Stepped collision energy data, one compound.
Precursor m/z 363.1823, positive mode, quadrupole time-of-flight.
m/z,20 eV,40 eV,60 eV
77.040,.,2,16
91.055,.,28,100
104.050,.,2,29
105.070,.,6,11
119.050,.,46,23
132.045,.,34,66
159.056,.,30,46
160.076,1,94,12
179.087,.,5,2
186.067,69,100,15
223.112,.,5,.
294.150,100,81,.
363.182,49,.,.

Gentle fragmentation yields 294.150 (C19H20NO2+) as the main ion, while stronger fragmentation makes 91.055 (C7H7+) the main ion.
1. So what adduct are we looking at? [M+H]+
2. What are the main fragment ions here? 294.150 C19H20NO2+, 186.067 C10H8N3O+, 160.076 C10H10NO+, 132.045 C8H6NO+, 119.050 C8H7O+, 105.070 C8H9+, 104.050 C7H6N+, 91.055 C7H7+
3. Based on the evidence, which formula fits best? C21H22N4O2
4. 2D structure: CC1(c2ccccc2)CN(C(=O)c2ccccc2Cn2cncn2)CCO1
